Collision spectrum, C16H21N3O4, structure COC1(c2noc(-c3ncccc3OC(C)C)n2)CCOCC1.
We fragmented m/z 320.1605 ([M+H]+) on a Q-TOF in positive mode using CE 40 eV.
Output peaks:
| m/z | rel. int. | ion |
|---|---|---|
| 83.0501 | 5 | C5H7O+ |
| 85.0658 | 70 | C5H9O+ |
| 94.0298 | 69 | C5H4NO+ |
| 112.0402 | 5 |  |
| 115.0764 | 61 | C6H11O2+ |
| 121.0406 | 4 | C6H5N2O+ |
| 122.0245 | 55 | C6H4NO2+ |
| 123.0569 | 8 | C6H7N2O+ |
| 125.0720 | 3 | C6H9N2O+ |
| 146.0610 | 8 |  |
| 160.0877 | 3 | C9H10N3+ |
| 172.0876 | 5 | C10H10N3+ |
| 173.0713 | 4 |  |
| 188.0823 | 5 | C10H10N3O+ |
| 216.0777 | 100 | C11H10N3O2+ |
| 258.1243 | 4 | C14H16N3O2+ |
Ion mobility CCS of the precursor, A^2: 179.1
